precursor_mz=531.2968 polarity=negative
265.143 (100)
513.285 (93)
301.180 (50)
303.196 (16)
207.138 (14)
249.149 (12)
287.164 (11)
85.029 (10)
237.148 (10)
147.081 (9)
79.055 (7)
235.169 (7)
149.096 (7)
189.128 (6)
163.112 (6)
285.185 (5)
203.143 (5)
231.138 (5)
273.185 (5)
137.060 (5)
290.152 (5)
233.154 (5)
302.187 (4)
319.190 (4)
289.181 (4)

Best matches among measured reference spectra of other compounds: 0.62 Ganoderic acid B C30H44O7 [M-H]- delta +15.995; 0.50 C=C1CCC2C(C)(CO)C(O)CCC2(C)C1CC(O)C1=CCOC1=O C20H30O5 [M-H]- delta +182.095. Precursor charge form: [M-H]-. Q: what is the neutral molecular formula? C30H44O8. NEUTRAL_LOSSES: H2O (water) to 513.285. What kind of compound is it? Prenol lipids. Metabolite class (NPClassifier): Terpenoids / Triterpenoids / Lanostane, Tirucallane and Euphane triterpenoids. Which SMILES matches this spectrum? CC(CC(=O)CC(C)C1CC(=O)C2(C)C3=C(C(=O)C(O)C12C)C1(C)CCC(O)C(C)(C)C1CC3O)C(=O)O. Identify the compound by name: Ganoderic Acid G. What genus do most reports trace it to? Ganoderma. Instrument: Orbitrap ID-X. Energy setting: merged NCE 15/20/60.
